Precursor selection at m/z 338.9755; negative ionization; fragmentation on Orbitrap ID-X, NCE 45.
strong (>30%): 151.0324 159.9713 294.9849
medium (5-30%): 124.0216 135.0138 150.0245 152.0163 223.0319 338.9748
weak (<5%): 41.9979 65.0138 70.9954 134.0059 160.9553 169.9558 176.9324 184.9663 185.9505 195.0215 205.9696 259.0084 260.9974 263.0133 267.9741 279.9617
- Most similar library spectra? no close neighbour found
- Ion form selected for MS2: [M-H]-
- Formulas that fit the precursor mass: C13H7ClFN2O4P (+3.5 ppm), C15H7F3O2S2 (-3.5 ppm), C14H10Cl2N2O2S (-3.6 ppm); 58 CHNOPSFCl formulas within 5 ppm
- Molecular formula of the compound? C14H10Cl2N2O2S
- Deduce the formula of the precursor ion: C14H9Cl2N2O2S-
- Annotated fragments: 294.9849 C13H9Cl2N2S-; 259.0084 C13H8ClN2S-; 223.0319 C13H7N2S-
- Assign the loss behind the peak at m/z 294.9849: CO2
- List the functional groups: benzene ring; thiophene; pyrimidine; aryl chloride
- SMILES: Cc1sc2[nH]c(=O)n(-c3ccc(Cl)c(Cl)c3)c(=O)c2c1C
- Proper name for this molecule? 3-(3,4-dichlorophenyl)-5,6-dimethylthieno[2,3-d]pyrimidine-2,4(1H,3H)-dione
